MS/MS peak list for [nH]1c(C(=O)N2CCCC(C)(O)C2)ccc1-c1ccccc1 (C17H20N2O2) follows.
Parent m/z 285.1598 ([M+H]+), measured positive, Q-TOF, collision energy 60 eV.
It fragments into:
mz 70.065 RelativeIntensity 5
mz 89.039 RelativeIntensity 3
mz 98.097 RelativeIntensity 15
mz 115.054 RelativeIntensity 100
mz 142.065 RelativeIntensity 4
mz 170.061 RelativeIntensity 8
